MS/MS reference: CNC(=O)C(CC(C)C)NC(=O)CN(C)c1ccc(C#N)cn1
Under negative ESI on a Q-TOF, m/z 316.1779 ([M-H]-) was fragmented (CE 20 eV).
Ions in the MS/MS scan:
103.031:4% (C6H3N2-) | 112.029:4% | 131.050:25% | 143.119:5% (C7H15N2O-) | 146.073:100% (C8H8N3-) | 169.098:47% (C8H13N2O2-) | 172.051:6% (C9H6N3O-) | 316.179:51% (C16H22N5O2-)
